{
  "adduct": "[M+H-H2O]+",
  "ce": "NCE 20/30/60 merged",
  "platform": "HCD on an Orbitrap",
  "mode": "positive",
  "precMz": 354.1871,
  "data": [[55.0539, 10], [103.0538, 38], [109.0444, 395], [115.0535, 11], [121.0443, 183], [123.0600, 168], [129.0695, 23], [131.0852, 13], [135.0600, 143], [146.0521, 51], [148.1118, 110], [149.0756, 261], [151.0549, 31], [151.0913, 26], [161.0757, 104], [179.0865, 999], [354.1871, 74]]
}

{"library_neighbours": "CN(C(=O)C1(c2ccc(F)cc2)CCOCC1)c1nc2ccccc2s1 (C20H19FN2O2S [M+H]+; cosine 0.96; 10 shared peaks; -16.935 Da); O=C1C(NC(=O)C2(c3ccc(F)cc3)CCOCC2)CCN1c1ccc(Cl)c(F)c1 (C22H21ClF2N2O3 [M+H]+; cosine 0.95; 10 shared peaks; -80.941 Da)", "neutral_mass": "371.1897", "formula": "C22H26FNO3", "fragments": "179.0865 C11H12FO+, 149.0756 C10H10F+, 123.0600 C8H8F+, 121.0443 C8H6F+, 109.0444 C7H6F+", "groups": "amide; alcohol; benzene ring; aryl fluoride", "smiles": "Cc1cc(C)cc(C(O)CNC(=O)C2(c3ccc(F)cc3)CCOCC2)c1"}
